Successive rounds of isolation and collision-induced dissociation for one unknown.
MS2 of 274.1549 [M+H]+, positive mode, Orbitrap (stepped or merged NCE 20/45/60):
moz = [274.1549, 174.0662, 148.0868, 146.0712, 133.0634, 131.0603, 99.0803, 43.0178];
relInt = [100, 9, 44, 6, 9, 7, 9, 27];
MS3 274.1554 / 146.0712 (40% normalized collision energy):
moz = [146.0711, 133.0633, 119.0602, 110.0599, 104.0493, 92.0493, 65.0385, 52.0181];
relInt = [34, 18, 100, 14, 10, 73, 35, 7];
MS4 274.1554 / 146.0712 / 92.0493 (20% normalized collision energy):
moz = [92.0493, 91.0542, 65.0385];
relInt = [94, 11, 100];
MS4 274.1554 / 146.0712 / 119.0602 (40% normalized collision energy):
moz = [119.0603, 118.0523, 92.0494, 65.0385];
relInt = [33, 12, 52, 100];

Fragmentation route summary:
C15H20N3O2+, minus C7H12O2 gives C8H8N3+, minus C2H2N2 gives C6H6N+
C15H20N3O2+, minus C7H12O2 gives C8H8N3+, minus CHN gives C7H7N2+
FORMULA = C15H19N3O2
SMILES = c1(NC(=O)C2OC(C)CC2C)cc(C)c2cn[nH]c2c1
